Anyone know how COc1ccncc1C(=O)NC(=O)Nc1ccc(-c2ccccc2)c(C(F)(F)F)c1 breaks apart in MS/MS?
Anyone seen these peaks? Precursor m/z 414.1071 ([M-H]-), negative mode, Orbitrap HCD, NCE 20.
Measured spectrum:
41.9983;9.9  151.0513;100.0  236.0689;36.1  342.0677;2.3  362.0740;2.3  371.1004;6.2  382.0800;8.3  414.1064;3.0
